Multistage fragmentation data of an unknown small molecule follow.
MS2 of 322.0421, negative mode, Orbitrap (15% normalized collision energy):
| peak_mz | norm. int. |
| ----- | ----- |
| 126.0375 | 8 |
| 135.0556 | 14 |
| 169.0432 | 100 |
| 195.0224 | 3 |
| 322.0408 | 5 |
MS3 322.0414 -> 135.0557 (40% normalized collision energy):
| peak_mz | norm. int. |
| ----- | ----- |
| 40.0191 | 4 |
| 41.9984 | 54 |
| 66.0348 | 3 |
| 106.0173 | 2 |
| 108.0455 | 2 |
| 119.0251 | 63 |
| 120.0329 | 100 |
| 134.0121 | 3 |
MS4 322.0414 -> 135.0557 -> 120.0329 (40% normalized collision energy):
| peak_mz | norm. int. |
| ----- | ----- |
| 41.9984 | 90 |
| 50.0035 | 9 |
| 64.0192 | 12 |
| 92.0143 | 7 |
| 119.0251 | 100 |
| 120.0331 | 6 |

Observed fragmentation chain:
C14H13ClN3O2S- -(C7H6ClNOS)-> C7H7N2O- -(CH3)-> C6H4N2O-
1. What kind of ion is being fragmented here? [M-H]-
2. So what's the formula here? C14H14ClN3O2S
3. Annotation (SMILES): Cc1sc(NC(=O)Nc2ccc(Cl)cc2)c(C(N)=O)c1C
